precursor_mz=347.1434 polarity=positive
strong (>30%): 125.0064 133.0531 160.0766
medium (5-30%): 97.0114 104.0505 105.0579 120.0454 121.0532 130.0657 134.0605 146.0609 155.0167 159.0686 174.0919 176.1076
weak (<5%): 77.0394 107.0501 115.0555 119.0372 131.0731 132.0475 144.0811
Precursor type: [M+H]+. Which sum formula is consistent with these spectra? C18H22N2O3S. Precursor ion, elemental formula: C18H23N2O3S+. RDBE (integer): 9. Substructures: amide, methoxy, aniline nitrogen, benzene ring, pyrrolidine, thiophene. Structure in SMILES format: COCc1ccsc1C(=O)NC1CCN(c2ccccc2OC)C1. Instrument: Bruker timsTOF Pro 2. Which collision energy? 60 eV. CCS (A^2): 180.6.
